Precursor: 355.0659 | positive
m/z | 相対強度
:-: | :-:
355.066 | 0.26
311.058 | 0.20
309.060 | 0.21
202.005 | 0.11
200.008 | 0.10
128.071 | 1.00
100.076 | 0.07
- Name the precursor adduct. [M+H]+
- Candidate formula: C15H19BrN2O3
- Sum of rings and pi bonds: 7
- Substructures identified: carboxylic acid; amide; tertiary amine; benzene ring; pyrrolidine; aryl bromide
- Assigned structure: N(C)(Cc1ccccc1Br)C(=O)CN1CCCC1C(=O)O
- Which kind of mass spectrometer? Bruker timsTOF Pro 2
- Energy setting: 20 eV
- Collision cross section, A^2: 171.8
